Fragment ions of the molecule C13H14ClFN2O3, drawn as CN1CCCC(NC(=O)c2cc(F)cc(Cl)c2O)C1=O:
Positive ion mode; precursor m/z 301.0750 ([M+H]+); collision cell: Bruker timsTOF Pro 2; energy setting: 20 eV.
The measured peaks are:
[129.103, 999] = C6H13N2O+
[301.075, 244] = C13H15ClFN2O3+
[283.065, 107] = C13H13ClFN2O2+
[172.980, 97] = C7H3ClFO2+
[84.081, 41] = C5H10N+
[112.076, 31] = C6H10NO+
